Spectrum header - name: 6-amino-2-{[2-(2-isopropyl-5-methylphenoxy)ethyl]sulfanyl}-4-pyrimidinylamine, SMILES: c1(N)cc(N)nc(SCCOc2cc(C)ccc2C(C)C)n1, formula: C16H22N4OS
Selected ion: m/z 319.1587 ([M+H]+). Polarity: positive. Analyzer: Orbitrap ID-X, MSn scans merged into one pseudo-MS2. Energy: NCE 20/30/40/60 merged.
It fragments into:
major at m/z 67.0290,169.0542 [C6H9N4S+].
moderate at m/z 103.0323,319.1585 [C16H23N4OS+].
minor at m/z 43.0291,44.0495,59.9902,84.0555,93.0446,152.0276 [C6H6N3S+].
